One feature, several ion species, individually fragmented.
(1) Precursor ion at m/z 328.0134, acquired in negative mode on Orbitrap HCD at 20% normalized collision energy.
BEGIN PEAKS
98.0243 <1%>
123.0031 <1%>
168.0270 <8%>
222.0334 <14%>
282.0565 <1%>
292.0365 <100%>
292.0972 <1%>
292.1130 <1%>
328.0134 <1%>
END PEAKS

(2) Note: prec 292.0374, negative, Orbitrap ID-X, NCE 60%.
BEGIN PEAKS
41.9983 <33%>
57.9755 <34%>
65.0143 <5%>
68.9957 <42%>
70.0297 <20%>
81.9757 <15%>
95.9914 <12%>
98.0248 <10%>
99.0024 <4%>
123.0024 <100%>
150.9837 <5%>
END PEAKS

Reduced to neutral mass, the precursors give 293.0440 from 328.0134 as [M+Cl]-; 293.0447 from 292.0374 as [M-H]-.
- Which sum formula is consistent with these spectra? C10H10F3N3O2S
- What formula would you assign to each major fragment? from the [M-H]- precursor, 123.0024 C5H3N2S-, 98.0248 C4H4NO2-, 70.0297 C3H4NO-, 68.9957 CF3-, 41.9983 CNO-
- In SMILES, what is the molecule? c1(C(=O)NCC(C)(O)C(F)(F)F)csc2cncn12
